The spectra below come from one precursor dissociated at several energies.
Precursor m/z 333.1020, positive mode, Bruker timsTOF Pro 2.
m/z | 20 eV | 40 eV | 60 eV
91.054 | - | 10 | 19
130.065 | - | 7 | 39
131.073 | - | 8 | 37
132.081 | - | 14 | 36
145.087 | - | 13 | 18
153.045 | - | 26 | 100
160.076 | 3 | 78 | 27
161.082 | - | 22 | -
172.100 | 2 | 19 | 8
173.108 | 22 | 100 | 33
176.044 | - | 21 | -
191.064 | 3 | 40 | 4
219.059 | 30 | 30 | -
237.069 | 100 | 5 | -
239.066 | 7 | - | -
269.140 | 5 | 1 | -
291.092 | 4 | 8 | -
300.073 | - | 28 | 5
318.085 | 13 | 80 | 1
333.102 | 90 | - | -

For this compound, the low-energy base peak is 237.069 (C11H13N2O2S+) and the high-energy base peak is 153.045 (C10H5N2+).
adduct	[M+H]+
fragments	237.069 C11H13N2O2S+, 219.059 C11H11N2OS+, 191.064 C10H11N2S+, 173.108 C11H13N2+, 172.100 C11H12N2+, 153.045 C10H5N2+, 91.054 C7H7+
formula	C15H16N4O3S
smiles	Cc1nc(CS(=O)(=O)c2nccn2-c2ccc(C)c(C)c2)no1
